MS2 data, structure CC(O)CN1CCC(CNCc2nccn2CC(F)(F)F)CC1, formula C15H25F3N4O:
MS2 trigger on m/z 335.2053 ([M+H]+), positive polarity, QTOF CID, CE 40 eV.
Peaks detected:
96.0809	3	C6H10N+
98.0970	16	C6H12N+
110.0969	15	C7H12N+
151.0483	32	C5H6F3N2+
154.1234	35	C9H16NO+
156.1392	100	C9H18NO+
163.0485	16	C6H6F3N2+
185.1661	3	C10H21N2O+
Ion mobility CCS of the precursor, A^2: 168.9
